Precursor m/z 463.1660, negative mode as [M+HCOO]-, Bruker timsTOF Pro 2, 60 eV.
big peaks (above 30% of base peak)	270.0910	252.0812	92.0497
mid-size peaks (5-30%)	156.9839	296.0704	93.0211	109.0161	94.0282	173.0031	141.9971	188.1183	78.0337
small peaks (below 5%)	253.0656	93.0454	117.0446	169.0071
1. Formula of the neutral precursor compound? C20H26N4O4S
2. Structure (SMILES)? CCOc1ccncc1S(=O)(=O)N1CCCCC1CNC(=O)Nc1ccccc1
3. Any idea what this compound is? 3-({1-[(4-ethoxypyridin-3-yl)sulfonyl]piperidin-2-yl}methyl)-1-phenylurea
